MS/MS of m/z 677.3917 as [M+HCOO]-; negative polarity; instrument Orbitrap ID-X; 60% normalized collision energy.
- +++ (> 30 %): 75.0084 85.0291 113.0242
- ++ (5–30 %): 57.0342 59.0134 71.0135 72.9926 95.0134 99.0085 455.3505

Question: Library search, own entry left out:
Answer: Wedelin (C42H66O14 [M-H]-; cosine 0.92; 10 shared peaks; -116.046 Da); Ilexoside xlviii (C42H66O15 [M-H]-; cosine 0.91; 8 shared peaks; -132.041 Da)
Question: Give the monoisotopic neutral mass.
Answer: 632.3924
Question: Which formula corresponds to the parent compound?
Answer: C36H56O9
Question: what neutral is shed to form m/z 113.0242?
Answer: C32H52O8
Question: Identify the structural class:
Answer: Lipids and lipid-like molecules > Prenol lipids > Terpene glycosides
Question: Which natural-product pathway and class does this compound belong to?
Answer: Terpenoids / Triterpenoids
Question: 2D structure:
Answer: CC1(C)CCC2(C(=O)O)CCC3(C)C(=CCC4C5(C)CCC(OC6OC(C(=O)O)C(O)C(O)C6O)C(C)(C)C5CCC43C)C2C1
Question: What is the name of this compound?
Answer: Calenduloside E
Question: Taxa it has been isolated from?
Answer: Hedera taurica, Aralia elata, Hedera helix, among others
